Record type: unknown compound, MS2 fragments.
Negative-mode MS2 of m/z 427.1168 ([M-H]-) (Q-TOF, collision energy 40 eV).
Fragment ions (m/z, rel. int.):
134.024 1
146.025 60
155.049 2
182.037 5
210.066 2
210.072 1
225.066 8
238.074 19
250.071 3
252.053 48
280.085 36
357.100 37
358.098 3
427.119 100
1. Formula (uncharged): C22H16N6O4
2. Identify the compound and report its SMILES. c1(=O)[nH]cnc2c1cnn2-c1ccc(NC(=O)CCN2C(=O)c3ccccc3C2=O)cc1
